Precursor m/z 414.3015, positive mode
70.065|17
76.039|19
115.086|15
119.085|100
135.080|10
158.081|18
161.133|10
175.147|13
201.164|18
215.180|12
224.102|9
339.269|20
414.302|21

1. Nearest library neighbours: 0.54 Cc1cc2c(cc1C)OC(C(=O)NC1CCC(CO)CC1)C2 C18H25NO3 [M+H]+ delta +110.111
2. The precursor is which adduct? [M+H-2H2O]+
3. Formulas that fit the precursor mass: C27H39N5O (-0.2 ppm), C19H41ClFN9 (-0.9 ppm), C19H43N7O3S (+1.2 ppm), C26H43NO5 (+2.7 ppm), C26H44ClN3O (-4.3 ppm); 15 CHNOPSFCl formulas within 5 ppm
4. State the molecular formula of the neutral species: C26H43NO5
5. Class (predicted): Lipids and lipid-like molecules > Steroids and steroid derivatives > Bile acids, alcohols and derivatives
6. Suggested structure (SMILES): CC(CCC(=O)NCC(=O)O)C1CCC2C3C(O)CC4CC(O)CCC4(C)C3CCC12C
7. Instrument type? Orbitrap ID-X
8. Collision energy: NCE 20
